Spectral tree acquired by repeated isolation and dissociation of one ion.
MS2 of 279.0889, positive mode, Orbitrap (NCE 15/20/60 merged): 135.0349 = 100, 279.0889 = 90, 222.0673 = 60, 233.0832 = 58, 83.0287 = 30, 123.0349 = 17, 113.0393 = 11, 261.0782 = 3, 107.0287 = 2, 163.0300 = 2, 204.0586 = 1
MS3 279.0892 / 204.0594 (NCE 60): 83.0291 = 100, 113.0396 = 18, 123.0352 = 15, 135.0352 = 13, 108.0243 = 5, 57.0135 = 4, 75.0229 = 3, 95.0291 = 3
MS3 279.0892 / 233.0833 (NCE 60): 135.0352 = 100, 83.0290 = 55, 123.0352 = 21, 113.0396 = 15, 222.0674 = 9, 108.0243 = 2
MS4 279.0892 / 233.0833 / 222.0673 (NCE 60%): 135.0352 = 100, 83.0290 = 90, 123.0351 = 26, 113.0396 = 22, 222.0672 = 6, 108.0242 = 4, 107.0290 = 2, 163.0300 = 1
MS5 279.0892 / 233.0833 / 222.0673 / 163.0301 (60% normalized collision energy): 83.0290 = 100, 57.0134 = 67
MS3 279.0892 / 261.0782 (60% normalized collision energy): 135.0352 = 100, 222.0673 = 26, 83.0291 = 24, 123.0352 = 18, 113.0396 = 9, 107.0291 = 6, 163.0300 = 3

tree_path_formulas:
C12H12FN4O3+, minus CH2O2 gives C11H10FN4O+
C12H12FN4O3+, minus H2O gives C12H10FN4O2+
1. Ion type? [M+H]+
2. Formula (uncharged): C12H11FN4O3
3. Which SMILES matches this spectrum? Cc1nc(C(=O)NCC(=O)O)nn1-c1ccc(F)cc1
